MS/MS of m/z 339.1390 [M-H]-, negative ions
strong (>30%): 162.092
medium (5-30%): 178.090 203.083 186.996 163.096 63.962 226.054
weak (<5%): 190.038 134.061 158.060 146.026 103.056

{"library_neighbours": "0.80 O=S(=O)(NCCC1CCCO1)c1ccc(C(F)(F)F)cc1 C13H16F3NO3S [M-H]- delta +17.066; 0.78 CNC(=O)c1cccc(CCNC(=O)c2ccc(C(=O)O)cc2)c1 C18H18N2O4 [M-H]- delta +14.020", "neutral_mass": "340.1457", "formula": "C16H24N2O4S", "fragments": "226.054 C10H12NO3S-, 162.092 C10H12NO-, 146.026 C5H8NO2S-, 134.061 C8H8NO-, 63.962 O2S-", "groups": "amide; methoxy; sulfonamide; benzene ring", "smiles": "CCN(C)C(=O)c1cccc(S(=O)(=O)NC2CCC2COC)c1", "instrument": "Bruker timsTOF Pro 2", "collision_energy": "60 eV", "ccs": "183.0"}
